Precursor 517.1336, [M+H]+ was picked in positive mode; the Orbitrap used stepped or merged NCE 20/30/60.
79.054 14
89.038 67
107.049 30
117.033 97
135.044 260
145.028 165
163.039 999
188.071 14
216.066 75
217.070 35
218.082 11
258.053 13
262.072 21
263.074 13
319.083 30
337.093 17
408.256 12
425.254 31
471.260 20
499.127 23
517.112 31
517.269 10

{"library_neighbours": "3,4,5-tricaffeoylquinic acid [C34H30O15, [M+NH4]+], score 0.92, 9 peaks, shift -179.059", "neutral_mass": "516.1268", "formula": "C25H24O12", "diagnostic_ions": "163.039 = caffeoyl acylium", "class": "Organooxygen compounds / Alcohols and polyols", "np_class": "Shikimates and Phenylpropanoids > Phenylpropanoids (C6-C3)", "smiles": "C(=O)(O)C1(OC(=O)C=Cc2ccc(O)c(O)c2)CC(O)C(O)C(OC(=O)C=Cc2ccc(O)c(O)c2)C1", "name": "Cynarin", "main_family": "Asteraceae"}
